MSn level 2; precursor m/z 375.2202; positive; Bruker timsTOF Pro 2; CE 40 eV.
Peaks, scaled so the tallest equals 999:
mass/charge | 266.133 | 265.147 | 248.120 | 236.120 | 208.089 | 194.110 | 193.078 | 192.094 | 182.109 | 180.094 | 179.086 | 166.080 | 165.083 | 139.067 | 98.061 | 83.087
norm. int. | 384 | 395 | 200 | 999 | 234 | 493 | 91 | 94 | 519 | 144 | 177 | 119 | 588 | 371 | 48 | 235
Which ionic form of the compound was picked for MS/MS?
[M+H]+
Ion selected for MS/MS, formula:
C20H28FN4O2+
Neutral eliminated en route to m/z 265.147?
C7H10O
Proposed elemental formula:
C20H27FN4O2
Identity:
1-(1-cyclohexanecarbonylazetidine-3-carbonyl)-4-(5-fluoropyridin-2-yl)piperazine
Structure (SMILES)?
O=C(C1CN(C(=O)C2CCCCC2)C1)N1CCN(c2ccc(F)cn2)CC1
